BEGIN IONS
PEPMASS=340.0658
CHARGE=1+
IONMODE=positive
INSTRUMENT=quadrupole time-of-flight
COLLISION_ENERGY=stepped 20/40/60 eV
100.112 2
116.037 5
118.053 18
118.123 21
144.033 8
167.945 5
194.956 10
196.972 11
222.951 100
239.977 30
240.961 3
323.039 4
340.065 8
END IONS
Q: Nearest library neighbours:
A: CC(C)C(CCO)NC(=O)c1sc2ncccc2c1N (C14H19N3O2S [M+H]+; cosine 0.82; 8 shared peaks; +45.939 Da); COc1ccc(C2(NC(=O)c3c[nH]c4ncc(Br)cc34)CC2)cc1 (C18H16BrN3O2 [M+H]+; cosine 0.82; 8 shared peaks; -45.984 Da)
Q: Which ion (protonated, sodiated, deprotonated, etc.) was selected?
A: [M+H]+
Q: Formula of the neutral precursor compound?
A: C14H18BrN3O2
Q: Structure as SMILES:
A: CCCC(C)(CO)NC(=O)c1c[nH]c2ncc(Br)cc12
